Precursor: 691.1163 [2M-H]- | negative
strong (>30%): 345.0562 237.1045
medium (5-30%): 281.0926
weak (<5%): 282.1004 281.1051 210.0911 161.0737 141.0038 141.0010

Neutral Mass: 346.0623
Formula: C16H14N2O5S
Fragments: 141.0010 C6H5O2S-
Smiles: c12ccc(NS(=O)(=O)c3ccc(C(=O)O)cc3)cc1CCC(=O)N2
Name: 4-[(2-oxo-1,2,3,4-tetrahydroquinolin-6-yl)sulfamoyl]benzoic acid
Instrument: Bruker timsTOF Pro 2
Collision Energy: 60 eV
Ccs: 239.6
